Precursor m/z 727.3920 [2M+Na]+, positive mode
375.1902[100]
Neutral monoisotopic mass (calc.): 352.2012
Best-fit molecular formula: C19H24N6O
MS2 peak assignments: 375.1902 C19H24N6NaO+
Instrument: Bruker timsTOF Pro 2
Which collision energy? 20 eV
Collision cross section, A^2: 281.8
